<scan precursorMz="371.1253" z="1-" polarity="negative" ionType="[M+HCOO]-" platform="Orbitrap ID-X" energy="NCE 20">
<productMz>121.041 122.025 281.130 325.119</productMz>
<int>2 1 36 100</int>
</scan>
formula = C18H18N2O4
neutral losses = CH2O2 (formic acid from the adduct) to 325.119
rdbe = 11
smiles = COc1ccc(C(NC(=O)c2cc(C(=O)O)ccn2)C2CC2)cc1
